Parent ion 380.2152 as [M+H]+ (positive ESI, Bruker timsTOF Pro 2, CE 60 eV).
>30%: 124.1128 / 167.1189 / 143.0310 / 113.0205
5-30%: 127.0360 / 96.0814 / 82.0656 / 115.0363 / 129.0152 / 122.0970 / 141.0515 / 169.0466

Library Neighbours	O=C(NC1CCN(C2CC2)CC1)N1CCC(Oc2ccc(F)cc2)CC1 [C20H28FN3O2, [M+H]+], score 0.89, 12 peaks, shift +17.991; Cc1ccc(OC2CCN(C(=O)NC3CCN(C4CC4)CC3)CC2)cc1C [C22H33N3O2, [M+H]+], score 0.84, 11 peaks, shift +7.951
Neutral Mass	379.2071
Formula	C20H27F2N3O2
Precursor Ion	C20H28F2N3O2+
Fragments	143.0310 C7H5F2O+; 124.1128 C8H14N+; 113.0205 C6H3F2+
Smiles	O=C(NC1CCN(C2CC2)CC1)N1CCC(Oc2ccc(F)cc2F)CC1
